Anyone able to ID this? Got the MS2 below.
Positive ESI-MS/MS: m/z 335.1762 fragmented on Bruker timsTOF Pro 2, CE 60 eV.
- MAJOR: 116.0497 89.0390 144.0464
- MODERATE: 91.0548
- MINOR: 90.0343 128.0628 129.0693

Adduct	[M+H]+
Formula	C21H22N2O2
Smiles	Cc1ccc(C(=O)N2CCCC(CO)(c3ccccc3)C2)cc1C#N
